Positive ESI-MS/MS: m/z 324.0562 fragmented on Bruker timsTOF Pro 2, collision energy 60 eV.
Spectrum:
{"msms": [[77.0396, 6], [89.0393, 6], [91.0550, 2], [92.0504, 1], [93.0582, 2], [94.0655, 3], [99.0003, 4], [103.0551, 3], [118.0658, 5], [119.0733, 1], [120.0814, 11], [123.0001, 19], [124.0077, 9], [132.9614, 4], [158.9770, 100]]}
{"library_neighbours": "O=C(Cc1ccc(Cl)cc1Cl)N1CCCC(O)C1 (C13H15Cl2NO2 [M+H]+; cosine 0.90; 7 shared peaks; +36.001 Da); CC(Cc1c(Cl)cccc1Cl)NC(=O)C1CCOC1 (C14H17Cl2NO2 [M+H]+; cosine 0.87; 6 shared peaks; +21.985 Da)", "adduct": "[M+H]+", "candidate_formulas": "C16H15Cl2NO2 (+2.9 ppm), C17H7F2N3O2 (-5.3 ppm), C9H12Cl2FN7O (+7.7 ppm), C7H16F2N3O5PS (-8.4 ppm); 85 CHNOPSFCl formulas within 10 ppm", "formula": "C16H15Cl2NO2", "precursor_ion": "C16H16Cl2NO2+", "diagnostic_ions": "91.0550 = benzyl/tropylium; 77.0396 = phenyl", "groups": "amide, alcohol, benzene ring, aryl chloride", "smiles": "O=C(Cc1c(Cl)cccc1Cl)N(CCO)c1ccccc1", "name": "2-(2,6-dichlorophenyl)-N-(2-hydroxyethyl)-N-phenylacetamide"}
